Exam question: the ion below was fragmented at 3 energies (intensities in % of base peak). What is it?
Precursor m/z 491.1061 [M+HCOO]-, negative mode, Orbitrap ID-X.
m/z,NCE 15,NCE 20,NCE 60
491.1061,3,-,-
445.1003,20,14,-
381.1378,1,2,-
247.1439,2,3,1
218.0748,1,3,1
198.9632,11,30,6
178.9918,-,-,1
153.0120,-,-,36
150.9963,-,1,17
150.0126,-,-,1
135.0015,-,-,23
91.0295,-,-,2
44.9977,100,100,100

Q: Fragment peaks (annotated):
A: 445.1003 C20H21N4O4S2-; 198.9632 C6H3N2O2S2-; 135.0015 C6H3N2S-
Q: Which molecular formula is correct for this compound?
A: C20H22N4O4S2
Q: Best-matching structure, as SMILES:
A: COc1cccc(CNC(=O)C2CCCN(S(=O)(=O)c3cccc4nsnc34)C2)c1
